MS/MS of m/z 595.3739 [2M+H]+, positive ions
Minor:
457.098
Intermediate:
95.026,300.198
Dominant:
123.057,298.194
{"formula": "C18H23N3O", "smiles": "CCn1ccc(C(=O)N2CCC(Cc3ccccc3)CC2)n1", "name": "4-benzyl-1-(1-ethyl-1H-pyrazole-3-carbonyl)piperidine", "instrument": "Bruker timsTOF Pro 2", "collision_energy": "60 eV", "ccs": "247.6"}
